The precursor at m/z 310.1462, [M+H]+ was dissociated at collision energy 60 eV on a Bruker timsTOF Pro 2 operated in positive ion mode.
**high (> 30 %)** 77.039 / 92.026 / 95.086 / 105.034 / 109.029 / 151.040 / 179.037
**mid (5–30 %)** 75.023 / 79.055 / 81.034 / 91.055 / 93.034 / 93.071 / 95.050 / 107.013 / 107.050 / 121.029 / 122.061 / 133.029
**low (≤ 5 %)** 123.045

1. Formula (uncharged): C16H20FNO4
2. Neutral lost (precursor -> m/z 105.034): C9H16FNO3
3. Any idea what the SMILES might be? C(NC(=O)c1cccc(OCC(=O)O)c1)C1CCCC(F)C1
